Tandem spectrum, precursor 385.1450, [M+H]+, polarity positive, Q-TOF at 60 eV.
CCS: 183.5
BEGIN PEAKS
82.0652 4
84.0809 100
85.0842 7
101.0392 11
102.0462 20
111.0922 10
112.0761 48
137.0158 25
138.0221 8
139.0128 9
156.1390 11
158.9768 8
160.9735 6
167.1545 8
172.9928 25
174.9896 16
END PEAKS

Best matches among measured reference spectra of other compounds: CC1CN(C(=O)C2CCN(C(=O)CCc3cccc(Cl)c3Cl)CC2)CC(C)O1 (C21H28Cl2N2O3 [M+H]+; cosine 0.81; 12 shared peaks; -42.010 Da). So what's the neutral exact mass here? 384.1371. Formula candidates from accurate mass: C19H26Cl2N2O2 (+1.5 ppm), C17H31Cl2O3P (-2.8 ppm), C19H21N4O3P (+6.8 ppm); 126 CHNOPSFCl formulas within 10 ppm. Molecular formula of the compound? C19H26Cl2N2O2. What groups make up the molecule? amide; benzene ring; piperidine; aryl chloride. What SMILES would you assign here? CC(C)CNC(=O)C1CCCN(C(=O)CCc2cccc(Cl)c2Cl)C1.
